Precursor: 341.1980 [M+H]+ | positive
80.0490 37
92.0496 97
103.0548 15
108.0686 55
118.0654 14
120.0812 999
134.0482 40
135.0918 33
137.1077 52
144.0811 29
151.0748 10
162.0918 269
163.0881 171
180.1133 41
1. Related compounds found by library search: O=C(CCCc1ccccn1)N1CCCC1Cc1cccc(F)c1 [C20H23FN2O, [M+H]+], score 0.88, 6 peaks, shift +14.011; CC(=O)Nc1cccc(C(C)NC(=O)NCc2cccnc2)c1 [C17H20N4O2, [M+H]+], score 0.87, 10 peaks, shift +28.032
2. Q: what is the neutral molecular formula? C19H24N4O2
3. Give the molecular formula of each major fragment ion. 163.0881 C9H11N2O+, 162.0918 C10H12NO+, 120.0812 C8H10N+
4. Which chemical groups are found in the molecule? amide, urea, benzene ring, pyridine
5. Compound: N-{3-[1-({[1-(pyridin-4-yl)propyl]carbamoyl}amino)ethyl]phenyl}acetamide
6. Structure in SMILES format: CCC(NC(=O)NC(C)c1cccc(NC(C)=O)c1)c1ccncc1
7. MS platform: Bruker timsTOF Pro 2
8. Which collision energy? 40 eV
9. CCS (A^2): 175.2
